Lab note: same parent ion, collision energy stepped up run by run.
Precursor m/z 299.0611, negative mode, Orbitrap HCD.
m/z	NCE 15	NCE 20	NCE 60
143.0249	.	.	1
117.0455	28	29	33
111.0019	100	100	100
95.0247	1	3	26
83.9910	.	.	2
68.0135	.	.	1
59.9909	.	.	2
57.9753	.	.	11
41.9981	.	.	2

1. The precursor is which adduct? [M-H]-
2. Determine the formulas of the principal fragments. 117.0455 C7H5N2-; 111.0019 C4H3N2S-
3. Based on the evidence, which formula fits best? C14H12N4O2S
4. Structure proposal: N#Cc1cccc(NC(=O)OCCSc2ncccn2)c1
